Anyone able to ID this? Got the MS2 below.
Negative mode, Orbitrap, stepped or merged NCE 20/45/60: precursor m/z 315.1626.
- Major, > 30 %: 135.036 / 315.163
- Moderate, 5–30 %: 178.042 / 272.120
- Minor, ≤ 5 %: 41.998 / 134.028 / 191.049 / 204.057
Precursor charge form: [M-H]-. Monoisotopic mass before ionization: 316.1699. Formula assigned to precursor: C17H20FN4O-. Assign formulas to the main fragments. 272.120 C15H15FN3O-; 135.036 C7H4FN2-; 134.028 C7H3FN2-. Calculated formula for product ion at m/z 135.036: C7H4FN2-. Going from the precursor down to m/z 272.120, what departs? C2H5N. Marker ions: 41.998 = cyanate. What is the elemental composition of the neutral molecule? C17H21FN4O. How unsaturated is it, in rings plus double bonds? 9. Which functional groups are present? amide, tertiary amine, benzene ring, piperidine, pyrrolidine, imidazole, aryl fluoride. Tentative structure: CN1CCC2(CCCN2C(=O)c2cc(F)cc3[nH]cnc23)CC1.
